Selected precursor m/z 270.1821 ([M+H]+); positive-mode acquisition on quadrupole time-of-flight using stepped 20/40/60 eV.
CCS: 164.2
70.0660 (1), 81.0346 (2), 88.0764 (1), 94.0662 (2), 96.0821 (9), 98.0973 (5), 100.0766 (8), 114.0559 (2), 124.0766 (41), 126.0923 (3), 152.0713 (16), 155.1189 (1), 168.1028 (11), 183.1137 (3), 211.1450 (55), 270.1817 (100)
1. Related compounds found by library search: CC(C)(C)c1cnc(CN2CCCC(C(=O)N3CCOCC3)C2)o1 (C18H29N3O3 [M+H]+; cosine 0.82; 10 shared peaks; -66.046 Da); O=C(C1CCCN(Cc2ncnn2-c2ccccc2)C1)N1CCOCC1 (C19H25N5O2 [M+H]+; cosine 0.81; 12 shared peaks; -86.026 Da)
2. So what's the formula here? C13H23N3O3
3. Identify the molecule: N-methyl-2-[3-(morpholine-4-carbonyl)piperidin-1-yl]acetamide
4. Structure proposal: CNC(=O)CN1CCCC(C(=O)N2CCOCC2)C1
